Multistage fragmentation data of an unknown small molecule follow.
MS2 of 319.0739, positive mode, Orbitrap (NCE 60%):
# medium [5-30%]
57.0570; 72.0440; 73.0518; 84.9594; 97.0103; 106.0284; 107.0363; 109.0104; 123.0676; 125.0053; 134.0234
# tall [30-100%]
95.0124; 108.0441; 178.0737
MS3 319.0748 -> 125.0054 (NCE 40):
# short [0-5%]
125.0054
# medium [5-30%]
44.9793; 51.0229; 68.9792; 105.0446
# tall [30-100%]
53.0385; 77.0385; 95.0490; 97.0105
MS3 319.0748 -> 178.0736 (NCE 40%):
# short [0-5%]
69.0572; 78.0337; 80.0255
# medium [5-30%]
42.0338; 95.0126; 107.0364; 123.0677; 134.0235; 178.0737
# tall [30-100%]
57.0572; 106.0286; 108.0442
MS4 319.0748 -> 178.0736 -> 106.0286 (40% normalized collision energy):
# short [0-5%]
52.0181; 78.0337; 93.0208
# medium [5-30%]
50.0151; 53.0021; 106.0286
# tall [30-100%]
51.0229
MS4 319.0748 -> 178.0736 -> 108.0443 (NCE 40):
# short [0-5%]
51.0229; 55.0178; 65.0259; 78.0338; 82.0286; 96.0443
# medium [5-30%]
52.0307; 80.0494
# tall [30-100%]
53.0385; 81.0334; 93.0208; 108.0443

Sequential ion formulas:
C15H15N2O4S+ -(C9H10N2O3)-> C6H5OS+
C15H15N2O4S+ -(C6H5O2S)-> C9H10N2O2+ -(C3H6NO)-> C6H4NO+
C15H15N2O4S+ -(C6H5O2S)-> C9H10N2O2+ -(C3H4NO)-> C6H6NO+
ADDUCT: [M+H]+
FORMULA: C15H14N2O4S
SMILES: CN(C)c1oc(-c2ccco2)nc1S(=O)(=O)c1ccccc1
